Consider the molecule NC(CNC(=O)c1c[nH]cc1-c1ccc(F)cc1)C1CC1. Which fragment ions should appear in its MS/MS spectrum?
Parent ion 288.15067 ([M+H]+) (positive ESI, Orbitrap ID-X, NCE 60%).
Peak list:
intense (over 30%):
133.04466, 160.05559 [C10H7FN+], 188.05048 [C11H7FNO+]
moderate (5 to 30%):
67.05415 [C5H7+], 84.08066 [C5H10N+]
faint (up to 5%):
140.04944 [C10H6N+], 161.03961
